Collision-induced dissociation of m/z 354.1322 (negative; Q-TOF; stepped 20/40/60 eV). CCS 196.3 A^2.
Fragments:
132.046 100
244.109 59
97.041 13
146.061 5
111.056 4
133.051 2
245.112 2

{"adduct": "[M-H]-", "formula": "C16H17N7O3", "rdbe": "12", "groups": "amide; pyridine; piperazine; furan", "smiles": "Cc1ccc2oc(C(=O)N3CCN(C(=O)Cn4cnnn4)CC3)cc2n1"}
